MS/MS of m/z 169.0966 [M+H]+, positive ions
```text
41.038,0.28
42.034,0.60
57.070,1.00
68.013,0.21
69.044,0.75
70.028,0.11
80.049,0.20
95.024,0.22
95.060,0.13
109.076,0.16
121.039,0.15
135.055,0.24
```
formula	C8H12N2O2
fragments	135.055 C7H7N2O+, 95.024 C4H3N2O+, 69.044 C3H5N2+, 57.070 C4H9+, 41.038 C3H5+
groups	carboxylic acid; pyrazole
smiles	CC(C)(C)c1[nH]ncc1C(=O)O
instrument	Orbitrap ID-X
collision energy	60% (normalized)
